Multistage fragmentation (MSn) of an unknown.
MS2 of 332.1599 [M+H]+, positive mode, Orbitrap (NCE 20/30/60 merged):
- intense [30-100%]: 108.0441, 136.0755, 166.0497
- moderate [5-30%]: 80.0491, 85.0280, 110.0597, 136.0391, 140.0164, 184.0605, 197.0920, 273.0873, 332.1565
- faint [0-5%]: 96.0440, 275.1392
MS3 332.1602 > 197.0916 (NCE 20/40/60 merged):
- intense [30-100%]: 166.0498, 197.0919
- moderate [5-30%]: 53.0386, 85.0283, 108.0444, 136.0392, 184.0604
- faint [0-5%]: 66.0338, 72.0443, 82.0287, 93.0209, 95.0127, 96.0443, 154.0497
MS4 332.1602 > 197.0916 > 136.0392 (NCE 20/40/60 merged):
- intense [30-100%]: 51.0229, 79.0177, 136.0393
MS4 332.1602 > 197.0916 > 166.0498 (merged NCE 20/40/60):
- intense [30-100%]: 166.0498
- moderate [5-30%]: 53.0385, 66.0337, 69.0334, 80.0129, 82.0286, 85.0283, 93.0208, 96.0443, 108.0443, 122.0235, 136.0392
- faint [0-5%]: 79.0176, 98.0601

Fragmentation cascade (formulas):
C17H22N3O4+ -(C8H9NO)-> C9H13N2O3+ -(C2H7NO)-> C7H6NO2+
C17H22N3O4+ -(C8H9NO)-> C9H13N2O3+ -(CH5N)-> C8H8NO3+
{"formula": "C17H21N3O4", "smiles": "CCOc1ncccc1CN(C)C(=O)c1ccc(OC)nc1OC"}
